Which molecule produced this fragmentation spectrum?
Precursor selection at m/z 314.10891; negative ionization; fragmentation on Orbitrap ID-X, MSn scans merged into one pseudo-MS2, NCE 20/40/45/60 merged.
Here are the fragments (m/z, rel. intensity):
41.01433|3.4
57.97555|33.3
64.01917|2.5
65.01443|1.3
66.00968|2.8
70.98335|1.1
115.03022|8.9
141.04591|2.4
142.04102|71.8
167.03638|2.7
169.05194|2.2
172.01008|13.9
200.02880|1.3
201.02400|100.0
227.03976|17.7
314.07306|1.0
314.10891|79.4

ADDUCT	[M-H]-
FORMULA	C15H17N5OS
GROUPS	tertiary amine, thioether, benzene ring, indole, morpholine
SMILES	c1ccc2c(c1)[nH]c1nc(SCCN3CCOCC3)nnc12
